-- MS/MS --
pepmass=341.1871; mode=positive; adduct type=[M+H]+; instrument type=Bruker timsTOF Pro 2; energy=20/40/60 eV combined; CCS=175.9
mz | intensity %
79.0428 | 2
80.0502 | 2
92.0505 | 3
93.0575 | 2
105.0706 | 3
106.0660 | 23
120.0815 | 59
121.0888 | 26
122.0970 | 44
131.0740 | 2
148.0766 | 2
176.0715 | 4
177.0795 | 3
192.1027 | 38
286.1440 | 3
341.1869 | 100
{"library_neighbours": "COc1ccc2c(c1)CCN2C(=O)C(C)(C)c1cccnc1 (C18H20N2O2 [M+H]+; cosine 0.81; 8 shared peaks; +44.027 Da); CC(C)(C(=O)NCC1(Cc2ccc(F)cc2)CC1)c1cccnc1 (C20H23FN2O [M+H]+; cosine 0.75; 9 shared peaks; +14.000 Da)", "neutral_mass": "340.1787", "candidate_formulas": "C13H30ClN4O2P (+1.0 ppm), C20H24N2O3 (+3.3 ppm), C10H22F6N6 (-3.5 ppm), C17H28ClF3O (+5.1 ppm), C13H29FN4OS2 (+9.2 ppm); 41 CHNOPSFCl formulas within 10 ppm", "formula": "C20H24N2O3", "smiles": "COc1cc2c(cc1OC)CN(C(=O)C(C)(C)c1cccnc1)CC2", "name": "1-(6,7-dimethoxy-1,2,3,4-tetrahydroisoquinolin-2-yl)-2-methyl-2-(pyridin-3-yl)propan-1-one"}
